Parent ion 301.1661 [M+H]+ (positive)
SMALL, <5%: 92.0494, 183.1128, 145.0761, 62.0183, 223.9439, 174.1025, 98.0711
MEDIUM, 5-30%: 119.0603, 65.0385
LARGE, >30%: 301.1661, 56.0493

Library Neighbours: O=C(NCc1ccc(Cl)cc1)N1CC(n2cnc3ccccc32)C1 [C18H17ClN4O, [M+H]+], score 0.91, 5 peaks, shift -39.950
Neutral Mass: 300.1586
Candidate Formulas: C16H20N4O2 (+0.7 ppm), C12H25FO7 (+1.3 ppm), C13H24ClF3N2 (+2.7 ppm); 13 CHNOPSFCl formulas within 5 ppm
Formula: C16H20N4O2
Precursor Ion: C16H21N4O2+
Fragments: 119.0603 C7H7N2+, 65.0385 C5H5+, 56.0493 C3H6N+
Smiles: N1(C(=O)NC2CCOCC2)CC(n2cnc3ccccc32)C1
Instrument: Orbitrap ID-X, MSn scans merged into one pseudo-MS2
Collision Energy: NCE 20/30/40/60 merged
